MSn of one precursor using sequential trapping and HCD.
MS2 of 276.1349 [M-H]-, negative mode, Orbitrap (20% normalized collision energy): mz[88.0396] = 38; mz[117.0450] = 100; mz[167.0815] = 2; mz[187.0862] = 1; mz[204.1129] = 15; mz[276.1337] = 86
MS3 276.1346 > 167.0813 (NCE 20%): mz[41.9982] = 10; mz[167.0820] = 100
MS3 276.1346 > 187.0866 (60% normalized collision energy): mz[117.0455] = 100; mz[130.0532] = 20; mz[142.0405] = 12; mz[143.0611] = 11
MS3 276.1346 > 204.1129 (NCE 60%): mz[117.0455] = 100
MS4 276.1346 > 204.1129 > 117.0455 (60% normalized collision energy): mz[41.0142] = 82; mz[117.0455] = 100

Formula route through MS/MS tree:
C14H18N3O3- -(C3H7NO2)-> C11H11N2O-
C14H18N3O3- -(C3H4O2)-> C11H14N3O- -(C4H9NO)-> C7H5N2-
Based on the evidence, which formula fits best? C14H19N3O3. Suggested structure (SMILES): CC(O)C(=O)NC(C)(CO)Cn1cnc2ccccc21.
